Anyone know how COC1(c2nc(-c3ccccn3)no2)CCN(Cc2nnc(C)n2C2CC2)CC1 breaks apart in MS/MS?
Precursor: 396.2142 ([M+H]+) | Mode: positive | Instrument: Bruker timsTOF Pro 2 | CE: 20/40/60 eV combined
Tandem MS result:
78.0340 5 C5H4N+
126.0919 11 C7H12NO+
132.0564 7 C7H6N3+
172.0877 6 C10H10N3+
200.0829 7 C11H10N3O+
243.1250 13 C13H15N4O+
273.1357 100 C14H17N4O2+
396.2153 50 C20H26N7O2+
Collision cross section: 191.0
